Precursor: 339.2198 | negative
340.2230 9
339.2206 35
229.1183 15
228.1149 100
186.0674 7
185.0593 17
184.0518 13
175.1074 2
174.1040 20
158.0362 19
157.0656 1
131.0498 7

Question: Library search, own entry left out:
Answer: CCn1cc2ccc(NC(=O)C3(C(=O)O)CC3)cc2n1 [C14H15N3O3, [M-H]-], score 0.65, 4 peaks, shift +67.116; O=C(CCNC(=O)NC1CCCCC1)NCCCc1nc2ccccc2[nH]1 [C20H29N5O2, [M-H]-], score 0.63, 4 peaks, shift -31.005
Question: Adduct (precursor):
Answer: [M-H]-
Question: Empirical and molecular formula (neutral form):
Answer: C20H28N4O
Question: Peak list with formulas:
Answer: 228.1149 C13H14N3O-; 185.0593 C10H7N3O-; 184.0518 C10H6N3O-; 174.1040 C10H12N3-; 158.0362 C8H4N3O-
Question: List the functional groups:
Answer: amide; tertiary amine; benzene ring; pyrazole
Question: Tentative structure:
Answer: CC(C)n1ncc2ccc(NC(=O)C3CN(C4CCCCC4)C3)cc21
Question: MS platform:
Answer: Bruker timsTOF Pro 2
Question: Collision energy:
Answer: 40 eV
Question: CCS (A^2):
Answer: 200.2
